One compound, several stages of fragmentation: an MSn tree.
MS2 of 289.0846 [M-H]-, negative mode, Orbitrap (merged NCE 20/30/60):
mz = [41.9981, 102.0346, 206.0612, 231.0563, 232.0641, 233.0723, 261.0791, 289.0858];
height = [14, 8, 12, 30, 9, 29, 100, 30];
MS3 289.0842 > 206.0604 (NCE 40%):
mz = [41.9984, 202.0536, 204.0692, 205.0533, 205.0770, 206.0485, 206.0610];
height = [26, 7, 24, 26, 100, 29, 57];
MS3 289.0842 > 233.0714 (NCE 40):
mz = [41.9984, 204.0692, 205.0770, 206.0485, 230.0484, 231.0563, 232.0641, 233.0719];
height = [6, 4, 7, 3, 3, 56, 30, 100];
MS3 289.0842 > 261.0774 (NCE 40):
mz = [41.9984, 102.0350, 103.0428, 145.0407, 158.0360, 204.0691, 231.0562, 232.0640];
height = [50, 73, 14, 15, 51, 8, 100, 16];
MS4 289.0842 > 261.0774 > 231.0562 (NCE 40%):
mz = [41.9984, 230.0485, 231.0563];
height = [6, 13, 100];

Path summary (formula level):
C15H9N6O- -(CHN5)-> C14H8NO-
C15H9N6O- -(N2)-> C15H9N4O- -(H2N2)-> C15H7N2O-
{"formula": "C15H10N6O", "smiles": "N#Cc1cccc(C(=O)Nc2cccc(-c3nn[nH]n3)c2)c1"}
